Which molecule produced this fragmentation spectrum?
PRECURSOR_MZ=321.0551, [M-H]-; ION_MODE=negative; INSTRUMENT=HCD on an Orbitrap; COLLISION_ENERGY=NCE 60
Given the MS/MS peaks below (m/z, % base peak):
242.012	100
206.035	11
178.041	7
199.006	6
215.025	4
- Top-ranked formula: C17H11ClN4O
- Candidate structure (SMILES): O=C(Nc1cc(Cl)cc2c1[nH]c1cnccc12)c1cccnc1
